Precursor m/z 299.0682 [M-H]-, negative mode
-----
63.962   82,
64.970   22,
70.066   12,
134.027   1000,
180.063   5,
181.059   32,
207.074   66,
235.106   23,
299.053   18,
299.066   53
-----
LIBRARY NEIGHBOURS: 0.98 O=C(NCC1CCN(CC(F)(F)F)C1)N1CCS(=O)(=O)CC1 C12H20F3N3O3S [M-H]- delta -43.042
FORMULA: C10H15F3N2O3S
FRAGMENTS: 207.074 C8H10F3N2O-, 134.027 C4H8NO2S-, 63.962 O2S-
RDBE: 3
SMILES: O=C(NCC1(C(F)(F)F)CC1)N1CCS(=O)(=O)CC1
INSTRUMENT: Orbitrap ID-X
COLLISION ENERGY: NCE 20
